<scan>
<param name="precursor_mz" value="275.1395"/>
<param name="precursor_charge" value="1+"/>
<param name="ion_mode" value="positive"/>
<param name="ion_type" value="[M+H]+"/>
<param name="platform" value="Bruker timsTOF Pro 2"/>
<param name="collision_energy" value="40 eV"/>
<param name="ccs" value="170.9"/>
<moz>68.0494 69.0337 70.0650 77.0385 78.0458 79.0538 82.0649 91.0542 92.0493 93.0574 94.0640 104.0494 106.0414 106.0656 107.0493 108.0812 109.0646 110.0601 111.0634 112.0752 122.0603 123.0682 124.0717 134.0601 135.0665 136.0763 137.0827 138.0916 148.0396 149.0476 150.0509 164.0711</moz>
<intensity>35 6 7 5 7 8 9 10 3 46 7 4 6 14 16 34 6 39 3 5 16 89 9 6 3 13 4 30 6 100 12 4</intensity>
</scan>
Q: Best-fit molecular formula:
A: C15H18N2O3
Q: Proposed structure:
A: COc1ccc(C)cc1NC(=O)Cc1c(C)noc1C
